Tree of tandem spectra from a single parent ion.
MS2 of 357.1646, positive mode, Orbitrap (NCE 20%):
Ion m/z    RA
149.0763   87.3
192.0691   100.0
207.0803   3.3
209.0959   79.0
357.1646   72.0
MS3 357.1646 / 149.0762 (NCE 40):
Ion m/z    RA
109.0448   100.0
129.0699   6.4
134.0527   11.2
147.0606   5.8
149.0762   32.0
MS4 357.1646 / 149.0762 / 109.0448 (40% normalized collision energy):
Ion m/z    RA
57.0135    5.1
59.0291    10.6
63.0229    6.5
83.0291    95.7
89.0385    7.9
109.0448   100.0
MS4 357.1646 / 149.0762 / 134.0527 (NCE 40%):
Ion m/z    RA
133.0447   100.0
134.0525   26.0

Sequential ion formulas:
C17H26FN2O3S+, minus C7H16N2O3S gives C10H10F+, minus C3H4 gives C7H6F+
C17H26FN2O3S+, minus C7H16N2O3S gives C10H10F+, minus CH3 gives C9H7F+
Question: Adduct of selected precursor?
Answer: [M+H]+
Question: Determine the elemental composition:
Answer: C17H25FN2O3S
Question: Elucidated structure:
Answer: O=S(=O)(CCCN1CCOCC1)NC1CCCc2ccc(F)cc21
